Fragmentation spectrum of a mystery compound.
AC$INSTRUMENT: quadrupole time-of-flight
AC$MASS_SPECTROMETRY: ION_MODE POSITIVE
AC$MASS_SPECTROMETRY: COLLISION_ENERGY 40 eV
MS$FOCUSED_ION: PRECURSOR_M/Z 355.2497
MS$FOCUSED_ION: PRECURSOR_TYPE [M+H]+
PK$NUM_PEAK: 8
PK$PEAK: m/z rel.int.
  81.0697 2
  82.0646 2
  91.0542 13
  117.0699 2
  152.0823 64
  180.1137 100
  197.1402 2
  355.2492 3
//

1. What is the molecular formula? C21H30N4O
2. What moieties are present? secondary amine, benzene ring
3. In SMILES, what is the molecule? O=c1n(CCCNC2CCC(c3ccccc3)CC2)nc2n1CCCC2
